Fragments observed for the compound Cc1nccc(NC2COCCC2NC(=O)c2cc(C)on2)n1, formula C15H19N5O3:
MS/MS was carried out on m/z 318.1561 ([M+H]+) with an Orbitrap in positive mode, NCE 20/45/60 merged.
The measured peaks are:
peak 318.156 I=999 = C15H20N5O3+
peak 110.071 I=532 = C5H8N3+
peak 235.119 I=488 = C11H15N4O2+
peak 83.049 I=332 = C5H7O+
peak 192.113 I=282 = C10H14N3O+
peak 122.071 I=271 = C6H8N3+
peak 134.071 I=191 = C7H8N3+
peak 162.102 I=175 = C9H12N3+
peak 300.146 I=169 = C15H18N5O2+
peak 136.087 I=155 = C7H10N3+
peak 174.102 I=131 = C10H12N3+
peak 128.034 I=125
peak 55.054 I=119 = C4H7+
peak 135.079 I=114 = C7H9N3+
peak 93.044 I=112 = C5H5N2+
peak 164.082 I=104 = C8H10N3O+
peak 69.044 I=84 = C3H5N2+
peak 95.060 I=64 = C5H7N2+
peak 109.076 I=59 = C6H9N2+
peak 146.071 I=41 = C8H8N3+
